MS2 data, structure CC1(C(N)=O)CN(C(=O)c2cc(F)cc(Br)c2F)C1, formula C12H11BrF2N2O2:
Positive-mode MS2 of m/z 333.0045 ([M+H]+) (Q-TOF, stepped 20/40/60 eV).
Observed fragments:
m/z | RelativeIntensity
:--- | :---
86.0605 | 47
112.0124 | 146
116.0710 | 46
190.9308 | 307
218.9270 | 999
287.9832 | 94
303.9776 | 73
333.0046 | 321
Collision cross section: 162.2
